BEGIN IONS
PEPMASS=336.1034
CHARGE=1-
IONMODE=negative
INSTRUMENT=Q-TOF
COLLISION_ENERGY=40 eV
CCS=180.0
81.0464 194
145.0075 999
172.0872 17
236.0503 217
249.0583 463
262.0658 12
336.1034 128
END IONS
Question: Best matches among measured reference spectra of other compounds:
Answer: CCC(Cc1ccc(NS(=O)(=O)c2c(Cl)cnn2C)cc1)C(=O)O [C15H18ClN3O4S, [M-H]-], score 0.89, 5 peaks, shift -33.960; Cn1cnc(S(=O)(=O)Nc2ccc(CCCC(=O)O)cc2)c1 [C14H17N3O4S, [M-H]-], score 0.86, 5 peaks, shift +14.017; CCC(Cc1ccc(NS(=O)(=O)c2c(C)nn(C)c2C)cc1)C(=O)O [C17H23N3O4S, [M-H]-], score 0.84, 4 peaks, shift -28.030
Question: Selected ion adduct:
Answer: [M-H]-
Question: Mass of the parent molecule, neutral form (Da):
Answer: 337.1096
Question: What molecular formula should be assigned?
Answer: C15H19N3O4S
Question: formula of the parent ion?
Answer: C15H18N3O4S-
Question: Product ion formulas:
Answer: 236.0503 C10H10N3O2S-; 145.0075 C4H5N2O2S-; 81.0464 C4H5N2-
Question: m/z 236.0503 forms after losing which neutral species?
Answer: C5H8O2
Question: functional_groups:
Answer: carboxylic acid, aniline nitrogen, sulfonamide, benzene ring, pyrazole
Question: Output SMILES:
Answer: CCC(Cc1ccc(NS(=O)(=O)c2ccnn2C)cc1)C(=O)O
